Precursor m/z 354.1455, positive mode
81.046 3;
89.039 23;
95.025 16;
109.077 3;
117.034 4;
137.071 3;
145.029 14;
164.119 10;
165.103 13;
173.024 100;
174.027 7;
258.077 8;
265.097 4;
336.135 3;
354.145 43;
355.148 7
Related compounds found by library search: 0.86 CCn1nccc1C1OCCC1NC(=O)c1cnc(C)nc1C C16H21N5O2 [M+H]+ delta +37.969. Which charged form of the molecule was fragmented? [M+H]+. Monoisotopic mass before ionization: 353.1376. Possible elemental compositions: C19H19N3O4 (+1.9 ppm), C14H25FNO6P (-6.0 ppm), C13H24ClN3O6 (+8.1 ppm); 64 CHNOPSFCl formulas within 10 ppm. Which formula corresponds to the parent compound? C19H19N3O4. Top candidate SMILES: CCn1nccc1C1OCCC1NC(=O)c1coc(=O)c2ccccc12. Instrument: Bruker timsTOF Pro 2. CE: stepped 20/40/60 eV. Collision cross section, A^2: 188.9.
